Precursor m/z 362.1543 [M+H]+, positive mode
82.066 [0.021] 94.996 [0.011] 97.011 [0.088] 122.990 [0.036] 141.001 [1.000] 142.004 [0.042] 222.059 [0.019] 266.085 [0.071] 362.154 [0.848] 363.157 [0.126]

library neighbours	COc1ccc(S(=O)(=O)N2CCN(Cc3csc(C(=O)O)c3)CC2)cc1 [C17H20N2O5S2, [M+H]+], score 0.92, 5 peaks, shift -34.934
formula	C18H23N3O3S
fragments	141.001 C6H5O2S+; 122.990 C6H3OS+; 97.011 C5H5S+
groups	carboxylic acid, tertiary amine, piperidine, thiophene
smiles	C(=O)(O)c1cc(CN2CCC(Cc3nc(C4CCC4)no3)CC2)cs1
instrument	Bruker timsTOF Pro 2
collision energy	stepped 20/40/60 eV
ccs	187.0
